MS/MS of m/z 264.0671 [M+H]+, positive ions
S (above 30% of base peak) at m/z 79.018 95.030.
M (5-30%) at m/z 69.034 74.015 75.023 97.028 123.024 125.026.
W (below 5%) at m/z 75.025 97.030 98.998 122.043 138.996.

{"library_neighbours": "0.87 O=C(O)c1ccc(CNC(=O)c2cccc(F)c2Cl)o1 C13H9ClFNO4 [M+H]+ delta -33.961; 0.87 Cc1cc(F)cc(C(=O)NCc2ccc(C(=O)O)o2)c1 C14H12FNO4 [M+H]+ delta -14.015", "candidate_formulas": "C5H12ClF2N5O3 (+0.6 ppm), C13H10FNO4 (+1.7 ppm), C7H11FN5O3P (+5.6 ppm); 28 CHNOPSFCl formulas within 10 ppm", "formula": "C13H10FNO4", "smiles": "c1cc(F)ccc1C(=O)NCc1ccc(C(=O)O)o1", "name": "5-{[(4-fluorophenyl)formamido]methyl}furan-2-carboxylic acid", "instrument": "Bruker timsTOF Pro 2", "collision_energy": "60 eV", "ccs": "157.3"}
